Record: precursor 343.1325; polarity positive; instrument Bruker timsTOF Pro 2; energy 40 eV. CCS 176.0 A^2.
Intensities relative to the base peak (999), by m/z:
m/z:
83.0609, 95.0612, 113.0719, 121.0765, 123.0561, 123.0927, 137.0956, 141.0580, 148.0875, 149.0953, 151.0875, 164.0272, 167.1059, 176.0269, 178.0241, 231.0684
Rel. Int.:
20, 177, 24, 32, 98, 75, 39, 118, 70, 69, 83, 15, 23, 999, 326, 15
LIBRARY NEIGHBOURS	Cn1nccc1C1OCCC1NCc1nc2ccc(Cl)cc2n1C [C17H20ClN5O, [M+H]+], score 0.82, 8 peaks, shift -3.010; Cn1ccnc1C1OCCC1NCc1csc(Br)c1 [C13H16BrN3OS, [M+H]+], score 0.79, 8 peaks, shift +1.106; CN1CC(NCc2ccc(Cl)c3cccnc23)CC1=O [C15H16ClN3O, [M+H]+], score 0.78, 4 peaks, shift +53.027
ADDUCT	[M+H]+
FORMULA	C18H19ClN4O
PRECURSOR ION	C18H20ClN4O+
SMILES	Cn1nccc1C1OCCC1NCc1cc(Cl)cc2cccnc12
NAME	(2S,3S)-N-[(6-chloroquinolin-8-yl)methyl]-2-(1-methyl-1H-pyrazol-5-yl)oxolan-3-amine
